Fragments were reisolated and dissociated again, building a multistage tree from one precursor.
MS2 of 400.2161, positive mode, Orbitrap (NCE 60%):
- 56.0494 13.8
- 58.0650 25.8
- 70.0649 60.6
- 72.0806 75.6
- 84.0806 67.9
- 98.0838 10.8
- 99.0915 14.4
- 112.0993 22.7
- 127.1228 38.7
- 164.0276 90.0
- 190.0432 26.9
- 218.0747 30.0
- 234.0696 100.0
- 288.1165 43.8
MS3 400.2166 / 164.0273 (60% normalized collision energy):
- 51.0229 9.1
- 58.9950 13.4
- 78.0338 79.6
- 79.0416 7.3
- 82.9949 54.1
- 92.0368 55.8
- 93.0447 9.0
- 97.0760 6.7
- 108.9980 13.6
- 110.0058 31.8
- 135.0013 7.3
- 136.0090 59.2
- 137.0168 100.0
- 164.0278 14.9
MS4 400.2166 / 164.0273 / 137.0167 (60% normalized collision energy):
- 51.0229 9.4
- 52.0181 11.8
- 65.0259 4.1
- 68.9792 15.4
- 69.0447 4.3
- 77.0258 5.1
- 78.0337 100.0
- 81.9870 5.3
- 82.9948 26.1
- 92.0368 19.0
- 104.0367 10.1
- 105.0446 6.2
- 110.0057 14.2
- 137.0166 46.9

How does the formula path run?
C21H30N5OS+, minus C14H24N2O gives C7H6N3S+, minus CHN gives C6H5N2S+
1. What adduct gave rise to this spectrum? [M+H]+
2. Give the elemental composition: C21H29N5OS
3. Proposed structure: CCN1CCN(CC#CCOC2CCN(c3nc4cnccc4s3)CC2)CC1
